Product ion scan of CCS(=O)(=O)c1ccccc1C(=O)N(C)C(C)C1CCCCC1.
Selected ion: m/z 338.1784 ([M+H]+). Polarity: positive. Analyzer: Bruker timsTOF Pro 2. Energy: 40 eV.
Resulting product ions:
intense	168.996 [C7H5O3S+]
moderate	170.993,197.027 [C9H9O3S+]
faint	69.070 [C5H9+],199.025
